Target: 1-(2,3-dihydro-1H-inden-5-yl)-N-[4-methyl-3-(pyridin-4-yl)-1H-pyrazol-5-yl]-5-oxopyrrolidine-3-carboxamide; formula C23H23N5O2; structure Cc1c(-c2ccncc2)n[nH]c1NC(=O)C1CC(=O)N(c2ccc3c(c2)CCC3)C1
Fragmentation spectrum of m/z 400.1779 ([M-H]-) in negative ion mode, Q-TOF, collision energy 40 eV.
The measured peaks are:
173.083 <75>[C9H9N4-] 185.083 <3>[C10H9N4-] 186.091 <3>[C12H12NO-] 199.063 <12>[C10H7N4O-] 209.082 <2>[C12H9N4-] 211.099 <20>[C12H11N4-] 226.088 <16>[C14H12NO2-] 227.093 <16>[C12H11N4O-] 241.109 <5>[C13H13N4O-] 255.089 <100>[C13H11N4O2-] 267.090 <15>[C14H11N4O2-] 400.180 <2>[C23H22N5O2-]
CCS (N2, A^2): 212.9
